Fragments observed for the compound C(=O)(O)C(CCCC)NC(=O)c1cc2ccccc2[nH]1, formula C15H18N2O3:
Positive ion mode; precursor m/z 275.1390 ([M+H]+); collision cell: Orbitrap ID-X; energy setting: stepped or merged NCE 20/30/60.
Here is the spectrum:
Intense [30-100%]: m/z 144.044 [C9H6NO+] 86.096 [C5H12N+]
Moderate [5-30%]: m/z 89.038 116.049 [C8H6N+]
